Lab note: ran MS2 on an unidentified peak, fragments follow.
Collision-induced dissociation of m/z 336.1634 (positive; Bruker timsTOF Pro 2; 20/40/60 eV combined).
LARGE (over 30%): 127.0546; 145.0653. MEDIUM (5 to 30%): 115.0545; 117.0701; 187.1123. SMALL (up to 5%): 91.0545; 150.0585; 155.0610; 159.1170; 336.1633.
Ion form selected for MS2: [M+H]+
Anyone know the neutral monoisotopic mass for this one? 335.1555
Elemental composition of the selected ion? C18H26NO3S+
Annotated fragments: 187.1123 C13H15O+, 145.0653 C10H9O+, 127.0546 C10H7+, 117.0701 C9H9+, 115.0545 C9H7+
What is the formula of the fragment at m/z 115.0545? C9H7+
What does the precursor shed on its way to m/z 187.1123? C5H11NO2S
What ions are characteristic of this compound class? 91.0545 = benzyl/tropylium
Formula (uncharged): C18H25NO3S
DBE: 7
Substructure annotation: amide; benzene ring
Inferred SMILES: CC(C)c1ccc(C2CC2C(=O)N2CCCS(=O)(=O)CC2)cc1
